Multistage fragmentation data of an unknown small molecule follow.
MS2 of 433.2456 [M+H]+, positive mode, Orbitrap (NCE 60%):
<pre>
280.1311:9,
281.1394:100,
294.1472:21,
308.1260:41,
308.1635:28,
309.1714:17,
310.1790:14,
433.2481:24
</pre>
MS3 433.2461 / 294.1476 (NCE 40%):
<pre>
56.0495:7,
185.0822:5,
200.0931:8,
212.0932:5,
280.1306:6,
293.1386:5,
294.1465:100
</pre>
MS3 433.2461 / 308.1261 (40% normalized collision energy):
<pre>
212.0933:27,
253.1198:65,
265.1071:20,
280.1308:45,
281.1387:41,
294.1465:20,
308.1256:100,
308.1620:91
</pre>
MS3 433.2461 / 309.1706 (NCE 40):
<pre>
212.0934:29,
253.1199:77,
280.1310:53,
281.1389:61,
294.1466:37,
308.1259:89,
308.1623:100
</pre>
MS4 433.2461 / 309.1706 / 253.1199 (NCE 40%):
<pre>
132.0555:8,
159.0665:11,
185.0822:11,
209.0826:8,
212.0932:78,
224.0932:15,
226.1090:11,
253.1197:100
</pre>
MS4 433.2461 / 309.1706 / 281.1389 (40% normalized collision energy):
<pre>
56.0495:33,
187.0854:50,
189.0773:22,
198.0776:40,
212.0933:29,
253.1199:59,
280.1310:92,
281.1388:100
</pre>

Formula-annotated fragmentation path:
C23H29N8O+, minus C8H13NO gives C15H16N7+
C23H29N8O+, minus C8H15N gives C15H14N7O+
FORMULA: C23H28N8O
CLASS: Pyrrolopyridines
SMILES: CCn1c(C(=O)N(C2CC2)C2CC2)cc2c3c(ncn3C)c(Nc3cc(C)n(C)n3)nc21
